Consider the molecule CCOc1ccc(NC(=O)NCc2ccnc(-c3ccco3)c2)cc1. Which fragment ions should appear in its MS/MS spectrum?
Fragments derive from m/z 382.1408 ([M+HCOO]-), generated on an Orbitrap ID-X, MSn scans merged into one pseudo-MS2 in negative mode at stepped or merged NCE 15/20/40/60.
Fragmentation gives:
over 30% | 199.0513 / 336.1362 / 44.9979 / 107.0374 / 144.0454 / 136.0768
5 to 30% | 314.0896 / 164.0671 / 163.0638 / 173.0720
up to 5% | 41.0032 / 313.0864
